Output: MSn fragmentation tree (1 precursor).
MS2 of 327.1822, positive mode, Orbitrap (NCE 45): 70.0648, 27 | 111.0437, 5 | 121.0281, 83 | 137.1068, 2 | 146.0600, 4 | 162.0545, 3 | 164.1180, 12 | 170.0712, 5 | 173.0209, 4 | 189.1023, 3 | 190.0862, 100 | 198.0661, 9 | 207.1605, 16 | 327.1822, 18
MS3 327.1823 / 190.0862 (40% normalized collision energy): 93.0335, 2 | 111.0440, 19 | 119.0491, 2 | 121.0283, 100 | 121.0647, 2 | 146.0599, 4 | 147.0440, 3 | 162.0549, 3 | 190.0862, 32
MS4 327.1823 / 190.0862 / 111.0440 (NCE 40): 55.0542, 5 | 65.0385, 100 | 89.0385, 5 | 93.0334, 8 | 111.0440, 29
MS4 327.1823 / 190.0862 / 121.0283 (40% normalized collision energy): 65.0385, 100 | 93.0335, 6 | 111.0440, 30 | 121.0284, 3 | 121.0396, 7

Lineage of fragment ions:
C18H23N4O2+, minus C7H11N3 gives C11H12NO2+, minus C4H7N gives C7H5O2+
1. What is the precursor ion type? [M+H]+
2. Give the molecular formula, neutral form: C18H22N4O2
3. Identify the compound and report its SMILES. CC(C)c1nccc(N2CCN(C(=O)c3cccc(O)c3)CC2)n1
